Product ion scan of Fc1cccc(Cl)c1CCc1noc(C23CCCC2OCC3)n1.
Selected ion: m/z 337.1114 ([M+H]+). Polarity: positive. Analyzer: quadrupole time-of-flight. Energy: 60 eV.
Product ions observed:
77.0396 100
83.0863 9 C6H11+
91.0547 66 C7H7+
93.0705 37
101.0393 18
102.0464 11 C8H6+
124.0563 34
126.0341 9
128.9906 8 C6H3ClF+
146.0408 18
158.0173 26
162.0113 18
163.0675 14 C9H8FN2+
164.0750 15 C9H9FN2+
171.0130 9
182.0167 19
CCS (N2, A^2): 168.3
